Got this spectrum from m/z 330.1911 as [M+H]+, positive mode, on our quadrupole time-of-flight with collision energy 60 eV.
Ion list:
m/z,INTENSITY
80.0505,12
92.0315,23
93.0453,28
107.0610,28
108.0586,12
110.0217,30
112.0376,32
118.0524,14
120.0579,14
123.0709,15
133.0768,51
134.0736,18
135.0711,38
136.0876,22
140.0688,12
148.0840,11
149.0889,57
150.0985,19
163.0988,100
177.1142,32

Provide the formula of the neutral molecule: C15H22F3N5
SMILES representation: CC1CN(CC(F)(F)F)CCN(c2cc(NC3CC3)ncn2)C1
